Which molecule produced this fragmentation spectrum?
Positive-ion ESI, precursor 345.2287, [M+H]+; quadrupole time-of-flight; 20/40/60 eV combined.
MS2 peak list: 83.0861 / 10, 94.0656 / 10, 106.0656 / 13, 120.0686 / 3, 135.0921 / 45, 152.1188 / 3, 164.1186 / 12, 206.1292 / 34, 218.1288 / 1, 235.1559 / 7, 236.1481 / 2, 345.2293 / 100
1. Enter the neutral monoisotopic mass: 344.2212
2. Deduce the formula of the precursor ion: C19H29N4O2+
3. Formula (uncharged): C19H28N4O2
4. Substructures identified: amide, aniline nitrogen, pyridine
5. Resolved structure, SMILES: CN(C)c1cccc(CNC(=O)C2CN(C(=O)C3CCCCC3)C2)n1
6. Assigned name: 1-cyclohexanecarbonyl-N-{[6-(dimethylamino)pyridin-2-yl]methyl}azetidine-3-carboxamide
